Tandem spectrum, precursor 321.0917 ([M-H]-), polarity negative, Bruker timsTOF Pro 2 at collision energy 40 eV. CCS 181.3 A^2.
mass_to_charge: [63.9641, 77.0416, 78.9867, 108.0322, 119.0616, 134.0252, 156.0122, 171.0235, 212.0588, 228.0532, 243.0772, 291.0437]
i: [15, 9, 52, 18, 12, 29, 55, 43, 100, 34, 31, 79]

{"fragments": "291.0437 C13H11N2O4S-, 171.0235 C6H7N2O2S-, 156.0122 C6H6NO2S-, 78.9867 CH3O2S-, 63.9641 O2S-", "formula": "C15H18N2O4S", "rdbe": "8", "groups": "methoxy; aniline nitrogen; benzene ring; pyridine", "smiles": "COc1cccc(CNc2ccc(S(C)(=O)=O)nc2)c1OC"}
